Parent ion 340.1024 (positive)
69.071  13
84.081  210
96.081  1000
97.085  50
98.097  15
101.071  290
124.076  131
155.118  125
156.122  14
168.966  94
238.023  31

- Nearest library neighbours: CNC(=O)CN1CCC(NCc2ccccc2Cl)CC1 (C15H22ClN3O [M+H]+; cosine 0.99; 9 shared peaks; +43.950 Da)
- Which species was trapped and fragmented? [M+H]+
- Chemical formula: C15H22BrN3O
- Annotated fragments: 238.023 C11H13BrN+; 168.966 C7H6Br+; 155.118 C8H15N2O+; 124.076 C7H10NO+; 101.071 C4H9N2O+; 96.081 C6H10N+; 84.081 C5H10N+
- Characteristic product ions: 84.081 = tetrahydropyridinium (piperidine type)
- Annotated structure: CNC(=O)CN1CCC(NCc2ccccc2Br)CC1
- Instrument: Bruker timsTOF Pro 2
- Which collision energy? 40 eV
- Collision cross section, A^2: 168.4
